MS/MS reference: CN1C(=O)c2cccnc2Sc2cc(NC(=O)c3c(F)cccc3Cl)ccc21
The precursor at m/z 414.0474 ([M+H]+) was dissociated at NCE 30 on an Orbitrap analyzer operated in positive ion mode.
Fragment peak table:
strong (>30%): 156.9850 [C7H3ClFO+]
medium (5-30%): 257.0620 381.0678 [C20H13ClFN3O2+] 396.0372 [C20H12ClFN3OS+] 414.0479 [C20H14ClFN3O2S+]
weak (<5%): 225.0900 226.0739
